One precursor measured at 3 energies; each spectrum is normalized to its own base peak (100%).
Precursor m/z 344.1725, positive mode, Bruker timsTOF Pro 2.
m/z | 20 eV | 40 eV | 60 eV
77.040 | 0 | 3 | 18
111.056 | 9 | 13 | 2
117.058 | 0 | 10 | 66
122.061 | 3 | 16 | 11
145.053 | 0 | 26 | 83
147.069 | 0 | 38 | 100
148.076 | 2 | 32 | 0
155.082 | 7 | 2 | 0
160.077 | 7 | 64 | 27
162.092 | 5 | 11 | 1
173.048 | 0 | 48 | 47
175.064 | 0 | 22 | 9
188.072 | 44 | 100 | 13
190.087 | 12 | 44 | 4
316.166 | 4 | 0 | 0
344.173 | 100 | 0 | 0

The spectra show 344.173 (C17H22N5O3+) as the strongest signal at low energy, with 147.069 (C7H7N4+) taking its place at high energy.
- Adduct: [M+H]+
- Base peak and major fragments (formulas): 175.064 C8H7N4O+, 173.048 C8H5N4O+, 147.069 C7H7N4+, 145.053 C7H5N4+, 122.061 C7H8NO+, 111.056 C5H7N2O+, 77.040 C6H5+
- Give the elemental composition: C17H21N5O3
- Structural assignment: COc1ccc(-n2nnc(C(=O)N3CCOC4CNCC43)c2C)cc1
